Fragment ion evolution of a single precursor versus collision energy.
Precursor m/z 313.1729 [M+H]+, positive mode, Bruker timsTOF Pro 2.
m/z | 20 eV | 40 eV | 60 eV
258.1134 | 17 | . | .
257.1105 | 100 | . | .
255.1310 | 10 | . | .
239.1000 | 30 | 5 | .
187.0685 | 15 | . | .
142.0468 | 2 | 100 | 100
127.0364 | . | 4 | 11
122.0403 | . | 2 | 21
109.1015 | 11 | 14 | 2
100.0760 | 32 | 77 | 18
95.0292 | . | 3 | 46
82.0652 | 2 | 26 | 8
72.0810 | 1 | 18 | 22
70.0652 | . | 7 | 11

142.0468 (C7H6F2N+) becomes the base peak at high energy, while 257.1105 (C12H15F2N2O2+) holds that role at low energy.
FRAGMENTS	257.1105 C12H15F2N2O2+; 255.1310 C13H17F2N2O+; 239.1000 C12H13F2N2O+; 187.0685 C8H9F2N2O+; 142.0468 C7H6F2N+; 122.0403 C7H5FN+; 109.1015 C8H13+; 100.0760 C5H10NO+
FORMULA	C16H22F2N2O2
SMILES	CC1(C)CC(NCC(=O)Nc2cc(F)ccc2F)C(C)(C)O1
